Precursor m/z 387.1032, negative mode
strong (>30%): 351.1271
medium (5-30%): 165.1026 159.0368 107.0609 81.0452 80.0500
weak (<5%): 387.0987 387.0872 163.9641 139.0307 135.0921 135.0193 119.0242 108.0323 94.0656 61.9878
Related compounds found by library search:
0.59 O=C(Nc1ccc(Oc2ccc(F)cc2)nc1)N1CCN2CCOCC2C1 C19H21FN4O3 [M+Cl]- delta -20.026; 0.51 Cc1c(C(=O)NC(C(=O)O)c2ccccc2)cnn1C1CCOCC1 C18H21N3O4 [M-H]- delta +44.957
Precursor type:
[M+Cl]-
Determine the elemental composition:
C16H18F2N4O3
Fragment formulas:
351.1271 C16H17F2N4O3-, 165.1026 C9H13N2O-, 107.0609 C6H7N2-, 81.0452 C4H5N2-, 80.0500 C5H6N-
Characteristic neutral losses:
ClH (hydrogen chloride) to 351.1271
Count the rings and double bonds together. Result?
9
SMILES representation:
Cc1c(C(=O)Nc2ccc(OC(F)F)nc2)cnn1C1CCOCC1
MS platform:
Orbitrap ID-X
Energy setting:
merged NCE 15/20/60
